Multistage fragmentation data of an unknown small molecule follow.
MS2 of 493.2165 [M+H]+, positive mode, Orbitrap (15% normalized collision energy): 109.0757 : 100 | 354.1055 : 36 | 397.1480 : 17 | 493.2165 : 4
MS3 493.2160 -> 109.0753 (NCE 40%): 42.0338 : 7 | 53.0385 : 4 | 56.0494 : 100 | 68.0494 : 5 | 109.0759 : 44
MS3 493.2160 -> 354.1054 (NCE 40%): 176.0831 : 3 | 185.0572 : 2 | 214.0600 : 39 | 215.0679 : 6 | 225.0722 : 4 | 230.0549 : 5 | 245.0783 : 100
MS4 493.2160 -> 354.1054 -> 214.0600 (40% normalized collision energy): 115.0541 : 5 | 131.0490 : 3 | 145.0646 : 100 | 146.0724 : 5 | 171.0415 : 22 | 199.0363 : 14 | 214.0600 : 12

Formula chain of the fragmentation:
C23H28F3N6O3+ -(C17H19F3N4O3)-> C6H9N2+
Formula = C23H27F3N6O3
Smiles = COc1ccc(C2CC(C(F)(F)F)n3ncc(C(=O)N(C)Cc4cnn(C)c4C)c3N2)cc1OC
